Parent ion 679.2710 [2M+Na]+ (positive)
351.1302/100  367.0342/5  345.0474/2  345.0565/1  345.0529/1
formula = C16H19F3N2O2
precursor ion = C32H38F6N4NaO4+
instrument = Bruker timsTOF Pro 2
collision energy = 20 eV
ccs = 242.1
